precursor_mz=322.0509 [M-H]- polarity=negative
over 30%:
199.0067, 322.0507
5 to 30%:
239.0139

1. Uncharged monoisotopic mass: 323.0576
2. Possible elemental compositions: C13H13N3O5S (+1.8 ppm), C11H15F2N3O2S2 (+2.5 ppm), C9H6F5N7O (+8.6 ppm); 80 CHNOPSFCl formulas within 10 ppm
3. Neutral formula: C13H13N3O5S
4. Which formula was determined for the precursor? C13H12N3O5S-
5. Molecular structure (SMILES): O=S(=O)(Nc1noc(C2CC2)n1)c1ccc2c(c1)OCCO2
6. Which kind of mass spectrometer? Bruker timsTOF Pro 2
7. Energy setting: 20 eV
8. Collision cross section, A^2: 175.6
